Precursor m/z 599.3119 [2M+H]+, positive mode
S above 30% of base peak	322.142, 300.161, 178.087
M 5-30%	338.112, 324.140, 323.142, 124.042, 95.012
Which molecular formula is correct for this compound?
C18H21NO3
Which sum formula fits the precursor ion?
C36H43N2O6+
Which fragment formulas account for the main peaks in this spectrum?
300.161 C18H22NO3+, 178.087 C10H12NO2+, 95.012 C5H3O2+
Please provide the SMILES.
Cc1ccc(OC2CCN(C(=O)c3ccoc3)CC2)cc1C
Identified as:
4-(3,4-dimethylphenoxy)-1-(furan-3-carbonyl)piperidine
Instrument:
Bruker timsTOF Pro 2
Collision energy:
stepped 20/40/60 eV
Collision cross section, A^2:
261.0
